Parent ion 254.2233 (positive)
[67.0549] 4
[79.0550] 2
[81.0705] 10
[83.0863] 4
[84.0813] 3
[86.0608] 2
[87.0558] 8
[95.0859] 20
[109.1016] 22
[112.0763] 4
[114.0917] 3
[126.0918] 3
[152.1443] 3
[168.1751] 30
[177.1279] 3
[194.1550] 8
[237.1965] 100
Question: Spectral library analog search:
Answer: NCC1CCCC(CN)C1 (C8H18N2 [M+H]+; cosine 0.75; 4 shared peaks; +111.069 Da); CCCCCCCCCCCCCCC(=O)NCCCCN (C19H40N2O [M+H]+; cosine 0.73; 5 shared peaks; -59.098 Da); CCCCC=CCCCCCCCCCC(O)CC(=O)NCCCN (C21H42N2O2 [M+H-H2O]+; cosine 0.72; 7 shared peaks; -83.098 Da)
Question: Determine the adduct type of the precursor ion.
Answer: [M+H]+
Question: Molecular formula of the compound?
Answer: C14H27N3O
Question: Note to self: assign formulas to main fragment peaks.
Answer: 237.1965 C14H25N2O+; 168.1751 C11H22N+; 109.1016 C8H13+
Question: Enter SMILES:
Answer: N(CCN)C(=O)N1CCCC2(CCCCC2)CC1
Question: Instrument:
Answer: Bruker timsTOF Pro 2
Question: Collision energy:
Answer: 40 eV
Question: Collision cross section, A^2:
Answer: 167.5
